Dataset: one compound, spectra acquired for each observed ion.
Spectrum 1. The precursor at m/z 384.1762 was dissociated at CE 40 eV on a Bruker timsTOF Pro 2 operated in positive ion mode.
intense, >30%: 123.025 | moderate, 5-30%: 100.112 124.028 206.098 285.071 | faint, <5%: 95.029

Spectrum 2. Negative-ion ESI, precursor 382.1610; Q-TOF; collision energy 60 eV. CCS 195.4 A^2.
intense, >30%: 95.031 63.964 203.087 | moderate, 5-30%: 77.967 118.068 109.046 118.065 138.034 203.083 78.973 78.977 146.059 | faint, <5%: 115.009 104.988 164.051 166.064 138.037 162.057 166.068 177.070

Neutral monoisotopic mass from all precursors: 383.1689 from 384.1762 as [M+H]+, 383.1683 from 382.1610 as [M-H]-.
Question: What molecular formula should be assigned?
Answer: C18H26FN3O3S
Question: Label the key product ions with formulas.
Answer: from the [M-H]- precursor, 118.065 C8H8N-, 95.031 C6H4F-, 78.973 HNO2S-, 77.967 NO2S-, 63.964 O2S-
Question: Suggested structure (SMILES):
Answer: CC1CCCN(S(=O)(=O)NC2CCN(C(=O)c3ccccc3F)CC2)C1
